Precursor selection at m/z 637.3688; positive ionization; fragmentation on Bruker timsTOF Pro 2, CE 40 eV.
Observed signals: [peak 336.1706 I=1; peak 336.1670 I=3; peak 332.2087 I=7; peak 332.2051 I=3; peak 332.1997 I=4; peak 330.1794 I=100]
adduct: [2M+Na]+
neutral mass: 307.1896
formula: C16H25N3O3
fragments: 330.1794 C16H25N3NaO3+
